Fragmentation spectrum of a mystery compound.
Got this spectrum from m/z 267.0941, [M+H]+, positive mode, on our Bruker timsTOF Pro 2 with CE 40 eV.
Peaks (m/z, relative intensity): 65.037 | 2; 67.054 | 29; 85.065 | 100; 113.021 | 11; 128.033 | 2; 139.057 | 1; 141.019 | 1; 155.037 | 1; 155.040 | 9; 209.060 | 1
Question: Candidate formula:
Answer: C13H12F2N2O2
Question: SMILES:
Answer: Fc1ccc(-c2noc(C3CCCCO3)n2)cc1F
